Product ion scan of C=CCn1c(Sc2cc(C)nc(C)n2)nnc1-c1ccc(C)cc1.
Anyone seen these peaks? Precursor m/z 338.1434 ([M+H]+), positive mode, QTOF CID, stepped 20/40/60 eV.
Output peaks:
66.034:47 81.045:25 107.061:175[C6H7N2+] 118.066:73 128.062:24 152.041:79 198.102:28[C12H12N3+] 232.090:32[C12H14N3S+] 239.130:293 279.161:29 297.105:23[C15H15N5S+] 338.144:999[C18H20N5S+]
Collision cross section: 183.4
